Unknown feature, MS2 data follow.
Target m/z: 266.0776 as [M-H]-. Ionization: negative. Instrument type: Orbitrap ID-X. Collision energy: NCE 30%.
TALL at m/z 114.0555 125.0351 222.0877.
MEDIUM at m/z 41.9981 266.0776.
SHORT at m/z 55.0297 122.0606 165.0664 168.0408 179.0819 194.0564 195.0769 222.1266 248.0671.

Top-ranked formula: C11H13N3O5
Deduced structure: Cn1c(=O)[nH]cc(C(=O)N2CCCC2C(=O)O)c1=O
